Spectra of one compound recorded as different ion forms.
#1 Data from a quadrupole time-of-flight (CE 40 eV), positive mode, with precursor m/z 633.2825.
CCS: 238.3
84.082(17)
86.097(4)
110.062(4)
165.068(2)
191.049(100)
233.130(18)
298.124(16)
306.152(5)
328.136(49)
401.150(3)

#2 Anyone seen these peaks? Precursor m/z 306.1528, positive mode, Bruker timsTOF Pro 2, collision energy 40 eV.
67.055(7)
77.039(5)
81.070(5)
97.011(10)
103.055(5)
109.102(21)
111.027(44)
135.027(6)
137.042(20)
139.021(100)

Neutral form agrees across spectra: 305.1466 from 633.2825 as [2M+Na]+, 305.1455 from 306.1528 as [M+H]+.
What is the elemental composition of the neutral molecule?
C17H23NO2S
Which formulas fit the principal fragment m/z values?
from the [2M+Na]+ precursor, 298.124 C16H21NNaOS+, 110.062 C6H8NO+, 86.097 C5H12N+, 84.082 C5H10N+
Resolved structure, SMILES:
C(NC(=O)CC1OCCc2ccsc21)C1CCCC2CC12
